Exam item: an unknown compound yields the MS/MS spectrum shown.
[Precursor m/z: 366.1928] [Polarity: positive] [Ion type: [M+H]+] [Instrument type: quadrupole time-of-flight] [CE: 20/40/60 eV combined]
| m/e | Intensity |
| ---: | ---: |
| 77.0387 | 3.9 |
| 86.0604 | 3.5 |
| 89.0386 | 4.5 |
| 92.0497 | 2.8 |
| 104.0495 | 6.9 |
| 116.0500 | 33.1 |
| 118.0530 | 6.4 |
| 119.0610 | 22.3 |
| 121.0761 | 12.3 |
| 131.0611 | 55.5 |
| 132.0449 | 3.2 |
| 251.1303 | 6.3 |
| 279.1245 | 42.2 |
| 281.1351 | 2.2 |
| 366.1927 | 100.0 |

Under [M+H]+, neutral M equals 366.1928 - 1.0073 = 365.1855 Da.
Neutral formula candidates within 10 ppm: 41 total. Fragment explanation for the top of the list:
C20H23N5O2 +1.0 ppm, 99%
C18H28N3O3P -3.6 ppm, 99%
C19H28ClN3O2 -4.1 ppm, 99%
Parsimony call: C20H23N5O2 (+1.0 ppm, RDBE 12) beats C18H28N3O3P, which covers the fragments equally but needs more heteroatom kinds.
With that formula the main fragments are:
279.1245 C16H15N4O+, loss of morpholine (C4H9NO)
251.1303 C15H15N4+, loss of C5H9NO2
131.0611 C8H7N2+, loss of C12H17N3O2
121.0761 C7H9N2+, loss of C13H15N3O2
119.0610 C7H7N2+, loss of C13H17N3O2
118.0530 C7H6N2+, loss of C13H18N3O2
116.0500 C8H6N+, loss of C12H18N4O2
104.0495 C7H6N+, loss of C13H18N4O2
89.0386 C7H5+, loss of C13H19N5O2
Possible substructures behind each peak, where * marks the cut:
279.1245 *Cc1cccc(-c2noc(C3CCc4cn[nH]c4C3)n2)c1
121.0761 *C1CCc2cn[nH]c2C1
119.0610 *C1CCc2cn[nH]c2C1
89.0386 *Cc1cccc(*)c1
Record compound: 6-(3-{3-[(morpholin-4-yl)methyl]phenyl}-1,2,4-oxadiazol-5-yl)-4,5,6,7-tetrahydro-1H-indazole [C20H23N5O2] c1cc(CN2CCOCC2)cc(-c2noc(C3CCc4cn[nH]c4C3)n2)c1
